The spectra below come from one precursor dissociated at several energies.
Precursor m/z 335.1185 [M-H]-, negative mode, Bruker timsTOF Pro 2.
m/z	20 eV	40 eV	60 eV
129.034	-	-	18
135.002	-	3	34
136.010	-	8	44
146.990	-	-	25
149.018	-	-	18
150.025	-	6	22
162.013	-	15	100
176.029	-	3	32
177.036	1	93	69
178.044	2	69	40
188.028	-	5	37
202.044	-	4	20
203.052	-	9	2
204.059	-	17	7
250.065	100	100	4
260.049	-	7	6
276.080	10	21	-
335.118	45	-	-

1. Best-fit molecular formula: C15H20N4O3S
2. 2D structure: CCOC(=O)c1sc2nc(C)nc(NC(C)CC(N)=O)c2c1C
